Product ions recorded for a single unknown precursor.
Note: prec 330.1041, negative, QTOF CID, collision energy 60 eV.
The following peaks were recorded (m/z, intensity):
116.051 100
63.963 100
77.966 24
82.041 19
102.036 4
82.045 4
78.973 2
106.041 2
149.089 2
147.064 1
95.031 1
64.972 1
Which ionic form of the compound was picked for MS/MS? [M-H]-
Formula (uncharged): C15H17N5O2S
Translate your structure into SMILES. Cc1nc2n(n1)CCCC2NS(=O)(=O)Cc1cccc(C#N)c1
